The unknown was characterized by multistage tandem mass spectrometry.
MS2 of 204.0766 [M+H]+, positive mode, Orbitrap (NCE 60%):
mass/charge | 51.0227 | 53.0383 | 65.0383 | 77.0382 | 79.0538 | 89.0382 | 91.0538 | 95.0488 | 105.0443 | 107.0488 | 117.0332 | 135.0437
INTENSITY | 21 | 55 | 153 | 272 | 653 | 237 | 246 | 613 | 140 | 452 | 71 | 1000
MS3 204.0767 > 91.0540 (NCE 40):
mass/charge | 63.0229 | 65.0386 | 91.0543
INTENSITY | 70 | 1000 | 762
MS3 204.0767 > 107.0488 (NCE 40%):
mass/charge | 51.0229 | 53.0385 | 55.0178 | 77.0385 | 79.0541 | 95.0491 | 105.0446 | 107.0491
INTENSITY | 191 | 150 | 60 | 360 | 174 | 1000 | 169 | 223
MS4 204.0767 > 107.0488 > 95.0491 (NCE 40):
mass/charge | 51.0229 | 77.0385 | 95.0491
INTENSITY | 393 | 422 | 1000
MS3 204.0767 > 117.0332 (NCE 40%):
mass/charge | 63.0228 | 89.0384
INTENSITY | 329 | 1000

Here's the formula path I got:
C10H10N3O2+ -(C3H3N3O2)-> C7H7+
C10H10N3O2+ -(C3H3N3O)-> C7H7O+ -(C)-> C6H7O+
C10H10N3O2+ -(C2H5N3O)-> C8H5O+
formula: C10H9N3O2
smiles: O=C(O)c1cccc(Cn2cncn2)c1
